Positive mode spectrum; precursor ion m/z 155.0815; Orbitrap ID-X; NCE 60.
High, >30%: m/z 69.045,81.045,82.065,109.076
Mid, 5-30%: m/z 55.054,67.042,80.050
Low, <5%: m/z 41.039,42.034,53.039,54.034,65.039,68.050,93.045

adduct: [M+H]+
precursor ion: C7H11N2O2+
neutral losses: CH2O2 (formic acid (or H2O + CO)) to 109.076; C3H6O2 (C3H6O2 (methyl acetate or propionic acid)) to 81.045
formula: C7H10N2O2
groups: carboxylic acid, imidazole
smiles: CC(C)(C(=O)O)c1cnc[nH]1
